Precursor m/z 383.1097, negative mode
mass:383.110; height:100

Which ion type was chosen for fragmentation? [M+Cl]-. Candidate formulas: C14H19F3N4O3 (-1.8 ppm), C21H26Cl2 (-2.5 ppm), C22H21ClN2 (+2.8 ppm), C13H26F2O6S (-4.4 ppm); 34 CHNOPSFCl formulas within 5 ppm. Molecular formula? C14H19F3N4O3. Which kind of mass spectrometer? Orbitrap ID-X. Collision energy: stepped or merged NCE 15/20/60.
